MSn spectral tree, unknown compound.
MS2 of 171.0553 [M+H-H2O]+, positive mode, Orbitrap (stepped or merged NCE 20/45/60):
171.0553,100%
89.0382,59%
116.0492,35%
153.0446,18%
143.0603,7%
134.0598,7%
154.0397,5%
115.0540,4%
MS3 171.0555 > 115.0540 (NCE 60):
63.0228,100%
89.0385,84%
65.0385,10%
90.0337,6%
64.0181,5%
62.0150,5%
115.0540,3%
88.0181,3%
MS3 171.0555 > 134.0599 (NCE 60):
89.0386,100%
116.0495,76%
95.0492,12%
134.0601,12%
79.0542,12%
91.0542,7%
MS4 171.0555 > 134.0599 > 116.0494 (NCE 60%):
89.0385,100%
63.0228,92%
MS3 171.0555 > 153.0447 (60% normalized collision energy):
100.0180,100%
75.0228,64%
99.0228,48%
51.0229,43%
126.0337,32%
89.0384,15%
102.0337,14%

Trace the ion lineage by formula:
C10H7N2O+ -(CN2O)-> C9H7+
C10H7N2O+ -(H2O)-> C10H5N2+
formula: C10H8N2O2
smiles: O=C(O)c1ccccc1-c1cn[nH]c1
name: 2-(1H-pyrazol-4-yl)benzoic acid
